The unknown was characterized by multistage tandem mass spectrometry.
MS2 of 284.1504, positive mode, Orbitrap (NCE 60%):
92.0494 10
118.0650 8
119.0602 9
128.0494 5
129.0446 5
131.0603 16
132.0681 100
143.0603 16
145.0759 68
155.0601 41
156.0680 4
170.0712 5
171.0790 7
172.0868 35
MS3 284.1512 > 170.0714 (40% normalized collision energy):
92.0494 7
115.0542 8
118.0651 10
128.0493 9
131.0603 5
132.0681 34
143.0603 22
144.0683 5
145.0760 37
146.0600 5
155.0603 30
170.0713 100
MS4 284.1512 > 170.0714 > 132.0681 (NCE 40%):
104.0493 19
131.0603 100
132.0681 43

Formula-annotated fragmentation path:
C15H18N5O+ -(C5H10N2O)-> C10H8N3+ -(C2N)-> C8H8N2+
- What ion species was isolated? [M+H]+
- What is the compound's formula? C15H17N5O
- Top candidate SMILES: CC(C)c1noc(CNc2ccccc2-n2cccn2)n1
